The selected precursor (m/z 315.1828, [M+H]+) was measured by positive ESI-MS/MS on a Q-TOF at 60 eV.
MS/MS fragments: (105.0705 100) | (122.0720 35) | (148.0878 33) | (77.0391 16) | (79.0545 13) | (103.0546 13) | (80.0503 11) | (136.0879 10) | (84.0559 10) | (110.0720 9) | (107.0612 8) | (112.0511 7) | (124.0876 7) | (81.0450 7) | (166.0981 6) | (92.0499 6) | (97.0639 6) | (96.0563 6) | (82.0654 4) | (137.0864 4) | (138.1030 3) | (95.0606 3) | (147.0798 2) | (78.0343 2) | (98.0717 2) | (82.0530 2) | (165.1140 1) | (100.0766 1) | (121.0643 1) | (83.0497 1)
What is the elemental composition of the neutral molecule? C17H22N4O2. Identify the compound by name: N-{[(2R,5S)-5-(3-methyl-1H-1,2,4-triazol-5-yl)oxolan-2-yl]methyl}-2-(2-methylphenyl)acetamide. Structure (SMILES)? Cc1n[nH]c(C2CCC(CNC(=O)Cc3ccccc3C)O2)n1.
